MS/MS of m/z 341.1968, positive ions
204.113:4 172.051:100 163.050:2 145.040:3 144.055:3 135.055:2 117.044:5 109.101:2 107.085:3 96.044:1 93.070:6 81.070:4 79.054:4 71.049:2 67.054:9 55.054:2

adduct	[M+H]+
neutral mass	340.1899
formula	C19H24N4O2
smiles	O=C(NC1CCOC2(CCCCC2)C1)c1cccnc1-n1cccn1
instrument	Orbitrap ID-X
collision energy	NCE 60
